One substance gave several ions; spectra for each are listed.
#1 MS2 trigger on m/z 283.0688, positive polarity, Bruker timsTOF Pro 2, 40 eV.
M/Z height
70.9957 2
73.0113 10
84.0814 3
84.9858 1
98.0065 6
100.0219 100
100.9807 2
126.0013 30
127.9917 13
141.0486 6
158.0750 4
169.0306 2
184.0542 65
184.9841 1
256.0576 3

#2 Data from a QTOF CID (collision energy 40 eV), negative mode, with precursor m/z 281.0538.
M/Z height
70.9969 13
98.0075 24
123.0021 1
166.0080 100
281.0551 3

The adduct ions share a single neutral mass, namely 282.0615 from 283.0688 as [M+H]+, 282.0611 from 281.0538 as [M-H]-.
- Give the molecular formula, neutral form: C11H14N4OS2
- Assign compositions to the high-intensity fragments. from the [M+H]+ precursor, 184.0542 C7H10N3OS+, 127.9917 C3H2N3OS+, 126.0013 C5H4NOS+, 100.0219 C4H6NS+, 98.0065 C4H4NS+
- Putative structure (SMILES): Cc1ncsc1C(=O)Nc1nnc(C(C)(C)C)s1
- Annotated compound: N-(5-tert-butyl-1,3,4-thiadiazol-2-yl)-4-methyl-1,3-thiazole-5-carboxamide
